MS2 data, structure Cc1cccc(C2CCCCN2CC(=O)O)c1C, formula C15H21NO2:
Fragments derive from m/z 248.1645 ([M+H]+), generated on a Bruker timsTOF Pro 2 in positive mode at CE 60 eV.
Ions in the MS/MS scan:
91.0546:100 128.0625:94 115.0548:90 129.0701:65 119.0860:56 143.0861:37 105.0702:36 130.0774:34
